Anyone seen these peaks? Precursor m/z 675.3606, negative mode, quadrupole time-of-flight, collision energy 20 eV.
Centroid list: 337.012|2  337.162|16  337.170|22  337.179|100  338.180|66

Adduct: [2M-H]-
Formula: C18H22N6O
